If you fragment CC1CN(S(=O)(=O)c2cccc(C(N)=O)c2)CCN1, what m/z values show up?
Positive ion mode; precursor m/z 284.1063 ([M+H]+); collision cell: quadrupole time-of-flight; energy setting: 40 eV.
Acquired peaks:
INTENSE [30-100%] at m/z 85.076 [C4H9N2+].
MODERATE [5-30%] at m/z 97.076 [C5H9N2+]	99.092 [C5H11N2+].
FAINT [0-5%] at m/z 70.065 [C4H8N+]	98.084 [C5H10N2+]	120.045 [C7H6NO+].
